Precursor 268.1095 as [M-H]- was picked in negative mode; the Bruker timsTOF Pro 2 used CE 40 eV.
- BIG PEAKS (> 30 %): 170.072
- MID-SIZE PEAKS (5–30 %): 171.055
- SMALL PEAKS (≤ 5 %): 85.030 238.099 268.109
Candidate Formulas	C7H17ClFN7O (+0.2 ppm), C15H15N3O2 (+1.3 ppm), C10H18F3N3S (-2.1 ppm), C11H21ClFNO3 (-9.7 ppm); 19 CHNOPSFCl formulas within 10 ppm
Formula	C15H15N3O2
Precursor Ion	C15H14N3O2-
Smiles	O=C(Nc1ccnc(-c2ccccc2)n1)C1CCOC1
